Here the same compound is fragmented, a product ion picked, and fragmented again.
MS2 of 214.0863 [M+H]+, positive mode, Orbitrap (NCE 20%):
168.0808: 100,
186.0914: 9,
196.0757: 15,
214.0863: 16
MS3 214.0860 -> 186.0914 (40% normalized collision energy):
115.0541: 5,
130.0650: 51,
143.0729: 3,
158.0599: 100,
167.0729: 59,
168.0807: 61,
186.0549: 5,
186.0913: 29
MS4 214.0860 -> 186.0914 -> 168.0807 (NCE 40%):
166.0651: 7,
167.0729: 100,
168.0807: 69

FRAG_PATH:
C13H12NO2+ -(CO)-> C12H12NO+ -(H2O)-> C12H10N+
formula	C13H11NO2
smiles	O=C(O)c1nc2ccccc2cc1C1CC1
